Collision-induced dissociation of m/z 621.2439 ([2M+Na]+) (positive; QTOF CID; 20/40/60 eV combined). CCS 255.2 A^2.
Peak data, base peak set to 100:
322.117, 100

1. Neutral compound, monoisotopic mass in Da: 299.1270
2. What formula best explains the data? C16H17N3O3
